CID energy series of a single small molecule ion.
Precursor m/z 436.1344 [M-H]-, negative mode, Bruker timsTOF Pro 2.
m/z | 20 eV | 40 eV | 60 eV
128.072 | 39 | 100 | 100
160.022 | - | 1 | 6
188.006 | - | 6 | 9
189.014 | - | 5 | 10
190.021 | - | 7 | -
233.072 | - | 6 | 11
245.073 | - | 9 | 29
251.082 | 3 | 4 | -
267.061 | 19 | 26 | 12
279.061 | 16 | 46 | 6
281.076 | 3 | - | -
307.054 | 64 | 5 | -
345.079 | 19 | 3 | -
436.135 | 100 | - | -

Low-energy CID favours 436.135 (C23H22N3O4S-), whereas high-energy CID favours 128.072 (C6H10NO2-).
Major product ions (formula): 345.079 C16H15N3O4S-, 307.054 C17H11N2O2S-, 279.061 C16H11N2OS-, 267.061 C15H11N2OS-, 233.072 C15H9N2O-, 189.014 C9H5N2OS-, 128.072 C6H10NO2-. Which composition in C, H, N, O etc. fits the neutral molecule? C23H23N3O4S. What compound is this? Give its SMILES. O=C(O)C1CCN(C(=O)CSc2nc3ccccc3c(=O)n2Cc2ccccc2)CC1.
